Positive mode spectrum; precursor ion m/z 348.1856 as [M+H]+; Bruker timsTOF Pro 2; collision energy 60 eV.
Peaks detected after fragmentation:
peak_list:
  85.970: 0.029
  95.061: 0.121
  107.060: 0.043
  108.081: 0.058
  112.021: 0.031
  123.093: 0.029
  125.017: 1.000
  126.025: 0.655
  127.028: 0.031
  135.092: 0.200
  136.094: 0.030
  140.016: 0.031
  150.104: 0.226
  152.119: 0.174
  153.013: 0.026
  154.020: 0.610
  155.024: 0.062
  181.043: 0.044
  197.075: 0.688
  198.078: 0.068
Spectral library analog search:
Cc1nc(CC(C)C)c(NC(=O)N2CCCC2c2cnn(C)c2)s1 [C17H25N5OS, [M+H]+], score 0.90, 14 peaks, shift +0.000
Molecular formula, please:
C17H25N5OS
Major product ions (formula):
197.075 C9H13N2OS+; 150.104 C8H12N3+; 135.092 C8H11N2+; 126.025 C5H6N2S+; 125.017 C5H5N2S+
From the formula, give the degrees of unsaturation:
8
Canonical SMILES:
Cc1nc(CC(C)C)c(NC(=O)N2CCC(c3c[nH]cn3)CC2)s1
